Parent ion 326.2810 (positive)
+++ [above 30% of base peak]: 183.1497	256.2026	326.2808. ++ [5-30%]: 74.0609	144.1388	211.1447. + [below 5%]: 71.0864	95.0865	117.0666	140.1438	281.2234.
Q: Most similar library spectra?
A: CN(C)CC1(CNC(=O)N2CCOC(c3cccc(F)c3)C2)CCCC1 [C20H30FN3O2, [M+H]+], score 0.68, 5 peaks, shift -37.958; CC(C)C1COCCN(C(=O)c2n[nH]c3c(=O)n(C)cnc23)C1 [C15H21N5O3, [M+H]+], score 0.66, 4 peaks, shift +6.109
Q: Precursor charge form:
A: [M+H]+
Q: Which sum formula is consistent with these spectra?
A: C18H35N3O2
Q: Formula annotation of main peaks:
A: 256.2026 C13H26N3O2+, 211.1447 C11H19N2O2+, 183.1497 C10H19N2O+, 144.1388 C8H18NO+, 74.0609 C3H8NO+
Q: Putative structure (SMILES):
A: CCC(C)(C)OC1CN(C(=O)NC2CCC(CN(C)C)CC2)C1
Q: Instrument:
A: Bruker timsTOF Pro 2
Q: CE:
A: 20 eV
Q: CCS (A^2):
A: 203.2
